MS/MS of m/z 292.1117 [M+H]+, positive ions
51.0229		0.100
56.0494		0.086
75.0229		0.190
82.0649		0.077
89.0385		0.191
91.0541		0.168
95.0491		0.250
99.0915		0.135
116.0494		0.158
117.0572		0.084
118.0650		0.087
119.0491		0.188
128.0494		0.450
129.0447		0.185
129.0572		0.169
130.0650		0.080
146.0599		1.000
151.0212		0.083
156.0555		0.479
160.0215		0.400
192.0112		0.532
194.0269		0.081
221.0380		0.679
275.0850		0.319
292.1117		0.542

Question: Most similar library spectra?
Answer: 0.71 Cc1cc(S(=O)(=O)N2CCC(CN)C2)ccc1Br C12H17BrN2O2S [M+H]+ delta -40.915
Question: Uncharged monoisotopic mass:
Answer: 291.1041
Question: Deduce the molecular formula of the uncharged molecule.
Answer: C14H17N3O2S
Question: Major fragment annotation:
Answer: 221.0380 C10H9N2O2S+; 192.0112 C9H6NO2S+; 128.0494 C9H6N+
Question: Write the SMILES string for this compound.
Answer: C1CN(S(=O)(=O)c2cccc3cnccc23)CCC1N
Question: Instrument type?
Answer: Orbitrap ID-X, MSn scans merged into one pseudo-MS2
Question: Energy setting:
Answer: merged NCE 20/30/40/60
